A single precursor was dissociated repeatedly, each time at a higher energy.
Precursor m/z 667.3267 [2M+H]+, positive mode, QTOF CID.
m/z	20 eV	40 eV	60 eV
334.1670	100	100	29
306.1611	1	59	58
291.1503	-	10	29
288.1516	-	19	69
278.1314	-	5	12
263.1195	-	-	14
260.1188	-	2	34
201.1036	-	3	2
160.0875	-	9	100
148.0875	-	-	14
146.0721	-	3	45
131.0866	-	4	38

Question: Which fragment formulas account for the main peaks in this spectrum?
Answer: 334.1670 C19H20N5O+; 131.0866 C10H11+
Question: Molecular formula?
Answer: C19H19N5O
Question: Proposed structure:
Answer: Cc1ccc(-n2nnnc2N2CCC3(C2)OCc2ccccc23)cc1
